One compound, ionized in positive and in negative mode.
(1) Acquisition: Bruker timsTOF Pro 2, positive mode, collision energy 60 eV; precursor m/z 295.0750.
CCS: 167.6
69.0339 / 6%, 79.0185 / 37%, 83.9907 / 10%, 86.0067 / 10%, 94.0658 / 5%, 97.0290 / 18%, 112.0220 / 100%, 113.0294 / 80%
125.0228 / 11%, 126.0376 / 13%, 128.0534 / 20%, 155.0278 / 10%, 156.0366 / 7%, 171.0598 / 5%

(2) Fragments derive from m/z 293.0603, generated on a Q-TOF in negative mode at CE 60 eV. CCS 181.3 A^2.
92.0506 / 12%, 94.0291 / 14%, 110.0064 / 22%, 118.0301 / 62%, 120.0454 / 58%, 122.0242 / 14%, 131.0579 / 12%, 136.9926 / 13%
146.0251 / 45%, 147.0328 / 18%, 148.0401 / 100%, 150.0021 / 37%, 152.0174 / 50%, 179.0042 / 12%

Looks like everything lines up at 294.0677 from 295.0750 as [M+H]+; 294.0676 from 293.0603 as [M-H]- neutral.
Q: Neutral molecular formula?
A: C13H14N2O4S
Q: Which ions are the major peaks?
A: from the [M-H]- precursor, 152.0174 C7H6NOS-; 150.0021 C7H4NOS-; 122.0242 C6H4NO2-; 110.0064 C5H4NS-; 94.0291 C5H4NO-
Q: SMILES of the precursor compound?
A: c1cc(CNC(=O)c2cnc(C(C)C)s2)oc1C(=O)O
